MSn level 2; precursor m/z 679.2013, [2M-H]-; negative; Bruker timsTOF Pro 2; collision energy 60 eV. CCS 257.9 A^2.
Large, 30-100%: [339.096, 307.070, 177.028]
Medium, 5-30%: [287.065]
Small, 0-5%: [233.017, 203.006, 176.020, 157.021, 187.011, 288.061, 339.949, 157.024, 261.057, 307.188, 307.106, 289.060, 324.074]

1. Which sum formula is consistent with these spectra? C16H15F3N2O3
2. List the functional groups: amide; methoxy; benzene ring; pyridine; trifluoromethyl
3. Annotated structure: COC(Cc1ccccc1)C(=O)Nc1cc(C(F)(F)F)c[nH]c1=O
